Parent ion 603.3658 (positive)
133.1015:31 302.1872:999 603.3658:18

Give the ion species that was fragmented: [2M+H]+. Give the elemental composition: C17H23N3O2. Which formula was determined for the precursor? C34H47N6O4+. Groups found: lactam, tertiary amine, benzene ring, piperazine. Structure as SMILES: CCCc1cccc(CN2CCN3C(=O)C(=O)NCC3C2)c1. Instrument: Bruker timsTOF Pro 2. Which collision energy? 20 eV. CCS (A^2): 258.6.
